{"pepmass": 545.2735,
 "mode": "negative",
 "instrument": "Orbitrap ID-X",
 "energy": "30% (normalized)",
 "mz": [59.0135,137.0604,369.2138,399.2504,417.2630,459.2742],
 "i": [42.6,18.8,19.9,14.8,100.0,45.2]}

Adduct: [M-H]-
Formula: C30H42O9
Smiles: CC(=O)OC1CC(OC(C)=O)C2(C)C(CC(O)C3(C)C2CCC2(C)C(C4=CC(=O)OC4O)CC4OC423)C1(C)C
